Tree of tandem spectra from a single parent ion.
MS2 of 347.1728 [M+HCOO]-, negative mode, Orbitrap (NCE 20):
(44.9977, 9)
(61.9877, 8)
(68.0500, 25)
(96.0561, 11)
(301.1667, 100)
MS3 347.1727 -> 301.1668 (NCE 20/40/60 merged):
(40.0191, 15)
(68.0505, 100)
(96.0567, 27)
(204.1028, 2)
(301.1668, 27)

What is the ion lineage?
C17H23N4O4- -(CH2O2)-> C16H21N4O2-
Suggest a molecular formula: C16H22N4O2
SMILES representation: CCn1nncc1C(=O)NC(C)c1ccc(OC(C)C)cc1
